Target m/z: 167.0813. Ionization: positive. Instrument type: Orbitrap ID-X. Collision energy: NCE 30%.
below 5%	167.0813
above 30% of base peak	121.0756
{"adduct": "[M+H]+", "formula": "C8H10N2O2", "precursor_ion": "C8H11N2O2+", "smiles": "c1nc2c([nH]1)CCCC2C(=O)O"}
